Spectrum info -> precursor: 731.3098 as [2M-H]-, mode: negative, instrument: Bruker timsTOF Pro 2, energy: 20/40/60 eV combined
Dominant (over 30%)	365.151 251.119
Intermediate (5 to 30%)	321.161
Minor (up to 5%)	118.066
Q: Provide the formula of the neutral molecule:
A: C21H22N2O4
Q: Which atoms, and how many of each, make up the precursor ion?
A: C42H43N4O8-
Q: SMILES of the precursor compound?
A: CC(C)(C(=O)O)C(=O)Nc1ccc(CC(=O)N2CCc3ccccc32)cc1
